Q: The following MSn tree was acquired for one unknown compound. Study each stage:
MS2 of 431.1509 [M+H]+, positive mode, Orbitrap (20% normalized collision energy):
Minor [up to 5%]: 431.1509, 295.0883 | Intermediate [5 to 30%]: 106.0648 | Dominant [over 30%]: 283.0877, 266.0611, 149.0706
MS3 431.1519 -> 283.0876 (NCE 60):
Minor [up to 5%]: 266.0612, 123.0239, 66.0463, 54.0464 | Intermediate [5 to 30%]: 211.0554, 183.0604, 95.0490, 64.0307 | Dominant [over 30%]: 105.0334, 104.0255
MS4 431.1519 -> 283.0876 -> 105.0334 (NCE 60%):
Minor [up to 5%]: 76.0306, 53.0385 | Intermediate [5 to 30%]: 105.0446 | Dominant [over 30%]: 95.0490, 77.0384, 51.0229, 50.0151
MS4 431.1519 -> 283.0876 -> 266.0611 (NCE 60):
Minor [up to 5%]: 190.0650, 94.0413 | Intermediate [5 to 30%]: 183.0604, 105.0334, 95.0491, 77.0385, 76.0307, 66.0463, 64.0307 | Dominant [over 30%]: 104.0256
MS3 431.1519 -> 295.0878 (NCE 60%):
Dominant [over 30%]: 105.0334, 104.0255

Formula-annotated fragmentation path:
C24H20FN4O3+ -(C8H8N2O)-> C16H12FN2O2+ -(C9H7FN2O)-> C7H5O+
C24H20FN4O3+ -(C8H8N2O)-> C16H12FN2O2+ -(H3N)-> C16H9FNO2+
C24H20FN4O3+ -(C7H8N2O)-> C17H12FN2O2+
FORMULA: C24H19FN4O3
SMILES: NC(=O)Nc1ccc(CNC(=O)c2ccccc2-c2ncc(-c3ccc(F)cc3)o2)cc1
